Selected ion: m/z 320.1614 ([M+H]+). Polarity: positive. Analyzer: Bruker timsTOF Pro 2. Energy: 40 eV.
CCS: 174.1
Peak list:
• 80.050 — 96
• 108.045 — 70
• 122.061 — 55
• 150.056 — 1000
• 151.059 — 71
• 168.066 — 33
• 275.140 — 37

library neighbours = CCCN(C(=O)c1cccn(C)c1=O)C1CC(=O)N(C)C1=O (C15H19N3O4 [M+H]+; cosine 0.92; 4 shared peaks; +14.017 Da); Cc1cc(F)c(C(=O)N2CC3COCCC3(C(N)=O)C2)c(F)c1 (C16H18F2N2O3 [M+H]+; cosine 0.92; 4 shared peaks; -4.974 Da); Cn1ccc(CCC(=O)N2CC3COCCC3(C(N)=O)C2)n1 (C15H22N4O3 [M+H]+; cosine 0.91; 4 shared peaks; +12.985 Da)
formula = C16H21N3O4
fragments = 275.140 C15H19N2O3+; 168.066 C8H10NO3+; 150.056 C8H8NO2+; 122.061 C7H8NO+; 108.045 C6H6NO+; 80.050 C5H6N+
smiles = Cc1oc(C2CC2)nc1C(=O)N1CC2COCCC2(C(N)=O)C1
